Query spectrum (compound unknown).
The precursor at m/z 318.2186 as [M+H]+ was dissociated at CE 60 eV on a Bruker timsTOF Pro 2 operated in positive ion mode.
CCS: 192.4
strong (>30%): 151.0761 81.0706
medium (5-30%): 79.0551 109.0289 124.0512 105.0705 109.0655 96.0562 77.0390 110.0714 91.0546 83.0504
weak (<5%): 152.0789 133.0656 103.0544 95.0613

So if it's [M+H]+, the molecule itself is 318.2186 - 1.0073 = 317.2113 Da.
Filtering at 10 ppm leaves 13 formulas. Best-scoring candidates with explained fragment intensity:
C15H28FN3O3 -0.5 ppm, 84%
C11H27N9S +1.0 ppm, 89%
C18H27N3O2 +3.1 ppm, 99%
The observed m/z 109.0289 matches C6H5O2+, which is contained in C18H27N3O2 and absent from C11H27N9S.
Formula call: C18H27N3O2 | +3.1 ppm | RDBE 7
Fragment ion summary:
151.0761 C9H11O2+, loss of C9H17N3
124.0512 C5H6N3O+, loss of C13H22O
109.0655 C7H9O+, loss of C11H19N3O
109.0289 C6H5O2+, loss of C12H23N3
105.0705 C8H9+, loss of C10H19N3O2
81.0706 C6H9+, loss of C12H19N3O2
79.0551 C6H7+, loss of C12H21N3O2
Suggested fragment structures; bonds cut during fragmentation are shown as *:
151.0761 *C(=O)c1cc(C(C)C)oc1C
124.0512 *C(=O)Nc1cnn(*)c1C
109.0289 *C(=O)c1cc(*)oc1C
All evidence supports C18H27N3O2 with the connectivity Cc1oc(C(C)C)cc1C(=O)Nc1cnn(CCC(C)C)c1C.
